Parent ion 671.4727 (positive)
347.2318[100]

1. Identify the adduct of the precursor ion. [2M+Na]+
2. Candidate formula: C18H32N2O3
3. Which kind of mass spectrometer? Bruker timsTOF Pro 2
4. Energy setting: 40 eV
5. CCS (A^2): 260.8
